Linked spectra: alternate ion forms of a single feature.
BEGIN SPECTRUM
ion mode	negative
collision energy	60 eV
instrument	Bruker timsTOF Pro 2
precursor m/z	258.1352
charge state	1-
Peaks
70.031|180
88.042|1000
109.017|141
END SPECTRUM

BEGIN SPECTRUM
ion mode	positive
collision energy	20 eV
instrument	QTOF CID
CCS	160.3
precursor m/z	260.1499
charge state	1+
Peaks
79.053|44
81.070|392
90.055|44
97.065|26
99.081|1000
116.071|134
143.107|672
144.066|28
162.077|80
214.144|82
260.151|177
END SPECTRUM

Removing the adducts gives 259.1425 from 258.1352 as [M-H]-; 259.1426 from 260.1499 as [M+H]+.
Formula	C12H21NO5
Fragments	from the [M+H]+ precursor, 214.144 C11H20NO3+, 143.107 C8H15O2+, 116.071 C5H10NO2+, 99.081 C6H11O+, 81.070 C6H9+
Smiles	CC(NC(=O)C(C)OCC1CCCCO1)C(=O)O
